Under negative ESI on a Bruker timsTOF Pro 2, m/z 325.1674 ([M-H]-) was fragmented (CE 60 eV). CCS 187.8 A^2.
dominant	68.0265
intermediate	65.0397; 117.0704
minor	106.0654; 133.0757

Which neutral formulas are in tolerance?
C18H22N4O2 (+1.2 ppm), C15H26ClF3N2 (+3.1 ppm), C11H27FN6S2 (+7.4 ppm), C14H28ClFN2O3 (-7.9 ppm); 34 CHNOPSFCl formulas within 10 ppm
What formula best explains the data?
C18H22N4O2
Determine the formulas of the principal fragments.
117.0704 C9H9-; 68.0265 C2H2N3-; 65.0397 C5H5-
Groups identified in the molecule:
carboxylic acid; secondary amine; benzene ring
Any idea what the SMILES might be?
O=C(O)C1CC(NCc2ccc(C3CC3)cc2)C(n2ccnn2)C1
